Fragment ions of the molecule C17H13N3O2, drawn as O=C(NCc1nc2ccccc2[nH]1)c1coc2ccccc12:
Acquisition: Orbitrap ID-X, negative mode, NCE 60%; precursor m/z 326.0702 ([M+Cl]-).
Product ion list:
strong (>30%): 41.998 [CNO-]
medium (5-30%): 117.045 [C7H5N2-] 117.034 [C8H5O-] 144.056 [C8H6N3-] 247.087 160.040 [C9H6NO2-] 172.051 [C9H6N3O-] 246.079 133.029
weak (<5%): 219.092 147.056 141.046
